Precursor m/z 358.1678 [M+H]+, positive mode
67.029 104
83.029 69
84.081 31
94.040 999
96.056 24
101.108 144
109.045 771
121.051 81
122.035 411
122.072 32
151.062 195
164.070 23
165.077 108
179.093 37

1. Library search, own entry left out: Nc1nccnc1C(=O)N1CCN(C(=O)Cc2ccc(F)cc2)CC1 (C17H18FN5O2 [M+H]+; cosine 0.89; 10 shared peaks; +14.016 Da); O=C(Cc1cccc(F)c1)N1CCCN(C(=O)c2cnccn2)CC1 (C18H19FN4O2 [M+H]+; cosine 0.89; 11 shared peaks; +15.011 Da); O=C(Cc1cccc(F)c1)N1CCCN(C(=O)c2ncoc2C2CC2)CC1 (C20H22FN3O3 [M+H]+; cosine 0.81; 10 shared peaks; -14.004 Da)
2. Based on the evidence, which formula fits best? C18H20FN5O2
3. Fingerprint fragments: 109.045 = fluorobenzyl
4. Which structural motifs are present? amide, benzene ring, aryl fluoride
5. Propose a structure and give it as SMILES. Nc1nccnc1C(=O)N1CCCN(C(=O)Cc2cccc(F)c2)CC1
6. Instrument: Bruker timsTOF Pro 2
7. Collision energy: 60 eV
8. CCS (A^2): 172.7
